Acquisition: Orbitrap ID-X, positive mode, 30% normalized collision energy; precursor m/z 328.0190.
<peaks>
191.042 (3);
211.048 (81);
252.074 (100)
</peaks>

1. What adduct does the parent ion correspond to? [M+H]+
2. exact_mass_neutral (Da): 327.0112
3. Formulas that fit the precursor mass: C13H8F3N3S2 (+1.7 ppm), C14H8ClF2NO4 (+2.2 ppm), C13H11FNO4PS (-4.0 ppm); 45 CHNOPSFCl formulas within 5 ppm
4. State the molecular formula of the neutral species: C13H8F3N3S2
5. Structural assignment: Cc1nnc(Sc2ccnc3cc(C(F)(F)F)ccc23)s1
